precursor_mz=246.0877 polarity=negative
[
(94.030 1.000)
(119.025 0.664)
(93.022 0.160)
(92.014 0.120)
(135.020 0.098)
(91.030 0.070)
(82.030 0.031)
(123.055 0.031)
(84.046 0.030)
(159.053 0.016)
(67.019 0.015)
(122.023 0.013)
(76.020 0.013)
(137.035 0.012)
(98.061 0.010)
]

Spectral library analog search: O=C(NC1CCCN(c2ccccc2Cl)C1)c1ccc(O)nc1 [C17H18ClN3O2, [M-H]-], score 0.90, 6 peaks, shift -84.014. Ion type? [M-H]-. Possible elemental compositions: C8H17F3NO2P (+0.3 ppm), C12H13N3O3 (-2.9 ppm), C10H12F3N3O (+7.0 ppm), C8H9N9O (+8.0 ppm); 13 CHNOPSFCl formulas within 10 ppm. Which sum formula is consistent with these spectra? C12H13N3O3. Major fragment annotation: 119.025 C6H3N2O-; 94.030 C5H4NO-; 93.022 C5H3NO-. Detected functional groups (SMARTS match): amide; pyridine. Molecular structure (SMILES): Cc1noc(C)c1CNC(=O)c1ccc(O)nc1. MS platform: Bruker timsTOF Pro 2. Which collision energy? 60 eV. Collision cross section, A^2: 162.8.
